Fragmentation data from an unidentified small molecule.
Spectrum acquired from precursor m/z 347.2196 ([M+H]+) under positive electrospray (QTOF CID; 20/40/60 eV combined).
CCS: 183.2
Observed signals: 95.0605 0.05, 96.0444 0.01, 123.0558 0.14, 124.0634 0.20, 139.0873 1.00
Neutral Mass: 346.2117
Precursor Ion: C17H27N6O2+
Formula: C17H26N6O2
Smiles: O=C(NC)c1ccn(C2CCCN(Cc3c(C)nn(C)c3OC)C2)n1
Name: 1-{1-[(5-methoxy-1,3-dimethyl-1H-pyrazol-4-yl)methyl]piperidin-3-yl}-N-methyl-1H-pyrazole-3-carboxamide
